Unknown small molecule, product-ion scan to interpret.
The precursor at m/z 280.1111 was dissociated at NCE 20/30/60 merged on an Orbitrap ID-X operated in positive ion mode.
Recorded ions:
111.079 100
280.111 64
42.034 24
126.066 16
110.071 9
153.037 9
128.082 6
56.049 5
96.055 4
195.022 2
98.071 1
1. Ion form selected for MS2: [M+H]+
2. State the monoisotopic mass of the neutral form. 279.1041
3. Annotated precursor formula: C13H18N3O2S+
4. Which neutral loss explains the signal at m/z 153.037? C5H9N3O
5. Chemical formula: C13H17N3O2S
6. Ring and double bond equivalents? 7
7. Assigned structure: Cc1ccc(S(=O)(=O)Cc2nnc(C)n2C)cc1C
